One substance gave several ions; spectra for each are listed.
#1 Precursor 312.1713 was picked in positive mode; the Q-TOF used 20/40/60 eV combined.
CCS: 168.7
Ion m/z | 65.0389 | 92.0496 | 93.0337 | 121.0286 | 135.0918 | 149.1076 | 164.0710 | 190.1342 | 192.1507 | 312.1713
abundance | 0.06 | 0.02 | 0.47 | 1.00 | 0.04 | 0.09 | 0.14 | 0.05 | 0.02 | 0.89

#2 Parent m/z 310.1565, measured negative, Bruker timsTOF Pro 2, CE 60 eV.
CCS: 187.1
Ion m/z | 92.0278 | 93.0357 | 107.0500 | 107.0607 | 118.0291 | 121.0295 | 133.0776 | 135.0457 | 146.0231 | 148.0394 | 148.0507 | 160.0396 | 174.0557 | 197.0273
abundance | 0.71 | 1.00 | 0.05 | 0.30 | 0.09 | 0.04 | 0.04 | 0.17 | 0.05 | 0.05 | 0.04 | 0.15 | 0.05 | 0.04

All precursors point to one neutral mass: 311.1640 from 312.1713 as [M+H]+; 311.1638 from 310.1565 as [M-H]-.
Predicted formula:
C18H21N3O2
Assigned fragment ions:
from the [M+H]+ precursor, 164.0710 C9H10NO2+; 149.1076 C9H13N2+; 121.0286 C7H5O2+; 93.0337 C6H5O+; 65.0389 C5H5+
What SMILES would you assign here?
Cc1cccc(N2CCN(C(=O)c3cccc(O)c3)C(C)C2)n1
